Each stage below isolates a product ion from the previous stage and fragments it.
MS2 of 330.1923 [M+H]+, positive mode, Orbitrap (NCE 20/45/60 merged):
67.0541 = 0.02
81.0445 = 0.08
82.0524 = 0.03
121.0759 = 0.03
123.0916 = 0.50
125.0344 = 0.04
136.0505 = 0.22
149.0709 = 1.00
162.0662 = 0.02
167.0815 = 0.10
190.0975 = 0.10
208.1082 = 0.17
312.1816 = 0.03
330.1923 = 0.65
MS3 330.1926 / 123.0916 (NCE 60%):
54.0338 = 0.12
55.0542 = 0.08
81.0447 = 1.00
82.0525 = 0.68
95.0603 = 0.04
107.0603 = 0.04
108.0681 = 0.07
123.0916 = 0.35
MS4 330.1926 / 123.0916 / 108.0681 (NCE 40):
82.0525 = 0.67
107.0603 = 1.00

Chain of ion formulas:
C17H24N5O2+, minus C10H13N3O2 gives C7H11N2+, minus CH3 gives C6H8N2+
FORMULA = C17H23N5O2
SMILES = Cn1nc(C2CCCOC2)cc1NC(=O)c1cnc2n1CCCC2
NAME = N-[1-methyl-3-(oxan-3-yl)-1H-pyrazol-5-yl]-5H,6H,7H,8H-imidazo[1,2-a]pyridine-3-carboxamide
